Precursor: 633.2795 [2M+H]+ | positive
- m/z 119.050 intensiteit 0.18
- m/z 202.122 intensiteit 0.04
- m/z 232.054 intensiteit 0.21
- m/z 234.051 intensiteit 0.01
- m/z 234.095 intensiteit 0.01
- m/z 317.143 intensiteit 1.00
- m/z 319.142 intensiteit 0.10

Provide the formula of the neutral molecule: C16H20N4OS
Assigned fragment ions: 317.143 C16H21N4OS+, 232.054 C11H10N3OS+, 202.122 C13H16NO+, 119.050 C8H7O+
Connectivity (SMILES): Cc1nsc(NCc2cccc(C(=O)N3CCCCC3)c2)n1
Instrument: Bruker timsTOF Pro 2
Energy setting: stepped 20/40/60 eV
CCS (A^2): 230.8
